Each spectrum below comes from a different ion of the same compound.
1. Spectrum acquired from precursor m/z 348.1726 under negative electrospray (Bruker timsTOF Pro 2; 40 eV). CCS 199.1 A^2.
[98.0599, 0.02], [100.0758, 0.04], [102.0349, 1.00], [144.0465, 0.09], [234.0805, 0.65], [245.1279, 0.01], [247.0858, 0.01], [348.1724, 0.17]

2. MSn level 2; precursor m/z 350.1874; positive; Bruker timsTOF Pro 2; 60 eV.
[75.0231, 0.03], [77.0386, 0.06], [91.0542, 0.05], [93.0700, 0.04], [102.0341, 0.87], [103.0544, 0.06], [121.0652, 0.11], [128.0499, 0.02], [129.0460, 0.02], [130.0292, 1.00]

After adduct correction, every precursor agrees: 349.1799 from 348.1726 as [M-H]-; 349.1801 from 350.1874 as [M+H]+.
{"formula": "C21H23N3O2", "fragments": "from the [M-H]- precursor, 234.0805 C15H10N2O-; 144.0465 C9H6NO-; 102.0349 C7H4N-; 100.0758 C5H10NO-", "smiles": "N#Cc1ccc(C(=O)Nc2ccc(CCN3CCC(O)CC3)cc2)cc1"}
